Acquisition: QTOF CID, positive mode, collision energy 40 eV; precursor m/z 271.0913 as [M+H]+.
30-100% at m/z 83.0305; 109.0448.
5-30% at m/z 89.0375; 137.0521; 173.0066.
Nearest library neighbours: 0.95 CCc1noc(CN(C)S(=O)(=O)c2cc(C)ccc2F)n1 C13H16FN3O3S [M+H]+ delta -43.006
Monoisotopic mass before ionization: 270.0838
Formulas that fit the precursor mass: C12H15FN2O2S (+0.7 ppm), C13H19O2PS (-1.2 ppm), C7H16ClFN6S (+3.9 ppm); 28 CHNOPSFCl formulas within 10 ppm
Write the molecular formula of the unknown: C12H15FN2O2S
To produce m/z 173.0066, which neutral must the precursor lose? C5H10N2
Groups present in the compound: nitrile; sulfonamide; benzene ring; aryl fluoride
Structural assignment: CCC(CC#N)NS(=O)(=O)c1c(C)cccc1F
